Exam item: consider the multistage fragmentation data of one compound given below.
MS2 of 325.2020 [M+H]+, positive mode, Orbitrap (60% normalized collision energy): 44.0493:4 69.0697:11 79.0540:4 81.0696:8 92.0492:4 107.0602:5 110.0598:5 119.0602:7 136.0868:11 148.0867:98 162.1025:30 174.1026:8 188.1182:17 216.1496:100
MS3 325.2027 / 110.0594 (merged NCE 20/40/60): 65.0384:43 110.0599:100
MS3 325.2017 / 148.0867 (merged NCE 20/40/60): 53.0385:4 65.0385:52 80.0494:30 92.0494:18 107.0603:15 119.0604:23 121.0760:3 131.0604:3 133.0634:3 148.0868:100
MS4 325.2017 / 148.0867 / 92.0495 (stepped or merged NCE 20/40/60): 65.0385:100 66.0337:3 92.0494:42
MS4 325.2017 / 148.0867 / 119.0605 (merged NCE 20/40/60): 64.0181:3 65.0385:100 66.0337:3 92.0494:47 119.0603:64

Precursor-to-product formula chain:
C19H25N4O+, minus C13H17N3 gives C6H8NO+
C19H25N4O+, minus C11H15NO gives C8H10N3+, minus C2H4N2 gives C6H6N+
C19H25N4O+, minus C11H15NO gives C8H10N3+, minus CH3N gives C7H7N2+
Q: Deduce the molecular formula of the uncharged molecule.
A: C19H24N4O
Q: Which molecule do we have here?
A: 2-[(1-{5H,6H,7H-cyclopenta[d]pyrimidin-4-yl}piperidin-4-yl)methoxy]-3-methylpyridine
Q: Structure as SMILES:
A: Cc1cccnc1OCC1CCN(c2ncnc3c2CCC3)CC1
